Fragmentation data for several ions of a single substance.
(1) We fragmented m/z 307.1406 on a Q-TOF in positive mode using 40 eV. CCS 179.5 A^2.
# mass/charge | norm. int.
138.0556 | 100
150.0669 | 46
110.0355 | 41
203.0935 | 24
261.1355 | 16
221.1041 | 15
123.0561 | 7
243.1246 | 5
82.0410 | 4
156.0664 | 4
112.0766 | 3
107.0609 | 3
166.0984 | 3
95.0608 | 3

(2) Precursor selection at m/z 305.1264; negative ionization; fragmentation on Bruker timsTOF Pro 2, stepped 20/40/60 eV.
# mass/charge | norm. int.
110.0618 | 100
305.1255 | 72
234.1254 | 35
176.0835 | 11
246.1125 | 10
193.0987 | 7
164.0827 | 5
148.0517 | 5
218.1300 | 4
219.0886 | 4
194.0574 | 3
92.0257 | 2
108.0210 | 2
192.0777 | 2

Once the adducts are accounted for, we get 306.1333 from 307.1406 as [M+H]+; 306.1337 from 305.1264 as [M-H]-.
FORMULA	C14H18N4O4
FRAGMENTS	from the [M+H]+ precursor, 261.1355 C13H17N4O2+, 203.0935 C10H11N4O+, 150.0669 C7H8N3O+, 138.0556 C7H8NO2+, 110.0355 C4H4N3O+
SMILES	CC(C)c1cc(C(=O)Nc2cnn(C(C)(C)C(=O)O)c2)no1
